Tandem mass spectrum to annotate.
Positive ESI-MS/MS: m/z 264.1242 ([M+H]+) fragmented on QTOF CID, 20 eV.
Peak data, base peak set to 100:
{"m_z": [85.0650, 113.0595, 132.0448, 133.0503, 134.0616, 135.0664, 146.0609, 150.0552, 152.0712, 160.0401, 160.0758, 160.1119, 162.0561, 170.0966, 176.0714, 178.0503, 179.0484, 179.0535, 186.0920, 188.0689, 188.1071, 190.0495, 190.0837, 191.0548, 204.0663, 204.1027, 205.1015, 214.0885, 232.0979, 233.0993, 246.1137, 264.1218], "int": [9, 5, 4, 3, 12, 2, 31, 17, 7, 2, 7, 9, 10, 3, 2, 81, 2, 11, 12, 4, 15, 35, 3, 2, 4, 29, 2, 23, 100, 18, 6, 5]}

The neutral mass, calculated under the [M+H]+ assumption, is 264.1242 - 1.0073 = 263.1169 Da.
Formula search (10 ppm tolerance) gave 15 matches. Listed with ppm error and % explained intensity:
C7H17N7O2S +1.8 ppm, 69%
C14H17NO4 +4.4 ppm, 86%
C12H14FN5O -5.0 ppm, 66%
C8H18N5O3P +8.4 ppm, 84%
Equal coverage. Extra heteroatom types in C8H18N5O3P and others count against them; C14H17NO4 stands (+4.4 ppm, RDBE 7).
What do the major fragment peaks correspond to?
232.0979 C13H14NO3+, loss of methanol (CH4O)
214.0885 C13H12NO2+, loss of CH6O2
204.1027 C12H14NO2+, loss of C2H4O2
190.0495 C10H8NO3+, loss of C4H10O
188.1071 C12H14NO+, loss of C2H4O3
186.0920 C12H12NO+, loss of C2H6O3
178.0503 C9H8NO3+, loss of C5H10O
150.0552 C8H8NO2+, loss of C6H10O2
146.0609 C9H8NO+, loss of C5H10O3
These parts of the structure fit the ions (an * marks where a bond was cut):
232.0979 *C(C(=O)Nc1ccc(C)c(C(=O)O)c1)C1CC1
214.0885 *C(=O)c1cc(NC(=O)C(*)C2CC2)ccc1C
190.0495 *C(*)C(=O)Nc1ccc(C)c(C(=O)O)c1
188.1071 *c1cc(NC(=O)C(*)C2CC2)ccc1C
These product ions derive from COC(C(=O)Nc1ccc(C)c(C(=O)O)c1)C1CC1, molecular formula C14H17NO4.
